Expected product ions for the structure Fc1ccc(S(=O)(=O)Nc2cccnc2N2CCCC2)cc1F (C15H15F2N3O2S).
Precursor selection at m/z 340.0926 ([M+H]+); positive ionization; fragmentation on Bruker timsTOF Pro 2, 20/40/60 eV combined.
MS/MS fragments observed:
strong (>30%): 108.0692 120.0566 121.0769 163.1114 340.0932 [C15H16F2N3O2S+]
medium (5-30%): 70.0657 [C4H8N+] 94.0534 119.0612 120.0693 134.0722 135.0794
weak (<5%): 93.0453 [C5H5N2+] 145.0765 [C9H9N2+] 146.0843 [C9H10N2+]
Collision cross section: 171.8
